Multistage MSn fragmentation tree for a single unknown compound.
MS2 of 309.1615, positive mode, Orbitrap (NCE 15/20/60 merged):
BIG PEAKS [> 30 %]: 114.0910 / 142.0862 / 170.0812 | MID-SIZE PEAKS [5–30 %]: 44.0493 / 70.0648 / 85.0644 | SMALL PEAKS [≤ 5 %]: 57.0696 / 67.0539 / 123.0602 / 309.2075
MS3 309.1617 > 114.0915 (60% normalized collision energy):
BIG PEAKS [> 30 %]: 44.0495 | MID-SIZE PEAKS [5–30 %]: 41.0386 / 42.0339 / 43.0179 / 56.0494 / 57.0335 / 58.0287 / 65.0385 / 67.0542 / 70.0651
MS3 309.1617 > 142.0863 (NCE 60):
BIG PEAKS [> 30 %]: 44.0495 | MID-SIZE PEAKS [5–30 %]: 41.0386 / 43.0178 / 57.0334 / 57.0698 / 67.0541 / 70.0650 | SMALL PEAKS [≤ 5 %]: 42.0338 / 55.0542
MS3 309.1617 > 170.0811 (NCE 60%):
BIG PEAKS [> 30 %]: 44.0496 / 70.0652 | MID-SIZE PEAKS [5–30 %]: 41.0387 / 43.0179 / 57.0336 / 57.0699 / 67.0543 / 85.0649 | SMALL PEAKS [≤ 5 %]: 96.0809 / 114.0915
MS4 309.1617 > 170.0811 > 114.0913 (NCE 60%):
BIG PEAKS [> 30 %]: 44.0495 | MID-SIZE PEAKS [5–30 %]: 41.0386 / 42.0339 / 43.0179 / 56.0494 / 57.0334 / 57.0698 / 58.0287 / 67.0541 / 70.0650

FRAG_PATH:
C16H22FN2O3+ -(C10H10FNO2)-> C6H12NO+
C16H22FN2O3+ -(C9H10FNO)-> C7H12NO2+
C16H22FN2O3+ -(C8H10FN)-> C8H12NO3+ -(C2O2)-> C6H12NO+
Question: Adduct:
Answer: [M+H]+
Question: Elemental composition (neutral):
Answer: C16H21FN2O3
Question: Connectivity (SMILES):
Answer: Cc1ccc(CNC(=O)CN2CCCCC(O)C2=O)cc1F
